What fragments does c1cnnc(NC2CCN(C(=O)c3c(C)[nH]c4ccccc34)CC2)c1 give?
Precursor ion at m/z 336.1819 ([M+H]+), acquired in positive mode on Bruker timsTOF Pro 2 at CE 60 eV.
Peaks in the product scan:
<peaks>
77.0390 = 8 C6H5+
82.0657 = 2 C5H8N+
84.0813 = 10 C5H10N+
96.0559 = 16 C4H6N3+
103.0548 = 25
128.0502 = 6 C9H6N+
130.0656 = 75 C9H8N+
158.0607 = 100 C10H8NO+
</peaks>
